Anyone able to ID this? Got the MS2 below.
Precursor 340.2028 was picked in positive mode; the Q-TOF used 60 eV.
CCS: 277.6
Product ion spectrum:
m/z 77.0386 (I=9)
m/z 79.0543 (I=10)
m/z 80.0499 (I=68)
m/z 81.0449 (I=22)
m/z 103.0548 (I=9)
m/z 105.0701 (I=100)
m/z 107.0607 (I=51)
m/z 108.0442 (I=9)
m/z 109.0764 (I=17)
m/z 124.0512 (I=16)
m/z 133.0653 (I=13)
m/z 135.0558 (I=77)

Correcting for [M+H]+, the parent compound comes out at 340.2028 - 1.0073 = 339.1955 Da.
Formula: C20H25N3O2, +2.5 ppm, RDBE 10 (one of 29 candidates at 10 ppm).
MS2 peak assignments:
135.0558 C7H7N2O+, loss of C13H19NO
133.0653 C9H9O+, loss of C11H17N3O
109.0764 C6H9N2+, loss of C14H17NO2
107.0607 C6H7N2+, loss of C14H19NO2
105.0701 C8H9+, loss of C12H17N3O2
103.0548 C8H7+, loss of C12H19N3O2
79.0543 C6H7+, loss of C14H19N3O2
77.0386 C6H5+, loss of C14H21N3O2; phenyl
Which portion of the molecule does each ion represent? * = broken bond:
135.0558 *C(=O)c1cnn(*)c1C1CC1
133.0653 *C1COc2ccc(C)cc21
109.0764 *c1cnn(*)c1C1CC1
107.0607 *c1cnn(*)c1C1CC1
Conclusion: 5-cyclopropyl-N-(5-methyl-2,3-dihydro-1-benzofuran-3-yl)-1-(2-methylpropyl)-1H-pyrazole-4-carboxamide, C20H25N3O2, Cc1ccc2c(c1)C(NC(=O)c1cnn(CC(C)C)c1C1CC1)CO2.
